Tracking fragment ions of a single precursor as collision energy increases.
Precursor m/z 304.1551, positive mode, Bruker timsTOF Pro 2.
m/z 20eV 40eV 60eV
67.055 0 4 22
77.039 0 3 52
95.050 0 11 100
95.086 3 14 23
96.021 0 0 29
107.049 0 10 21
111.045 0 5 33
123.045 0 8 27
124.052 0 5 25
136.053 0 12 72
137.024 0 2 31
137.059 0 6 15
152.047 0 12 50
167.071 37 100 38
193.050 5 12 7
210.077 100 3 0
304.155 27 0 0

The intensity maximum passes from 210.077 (C10H12NO4+) at low energy to 95.050 (C6H7O+) at high energy.
1. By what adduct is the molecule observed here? [M+H]+
2. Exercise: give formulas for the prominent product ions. 210.077 C10H12NO4+; 193.050 C10H9O4+; 167.071 C9H11O3+; 137.024 C7H5O3+; 136.053 C8H8O2+; 124.052 C7H8O2+; 123.045 C7H7O2+; 111.045 C6H7O2+
3. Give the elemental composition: C17H21NO4
4. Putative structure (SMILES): COc1cc(C(=O)NC2(C)CC=CCC2)cc2c1OCCO2
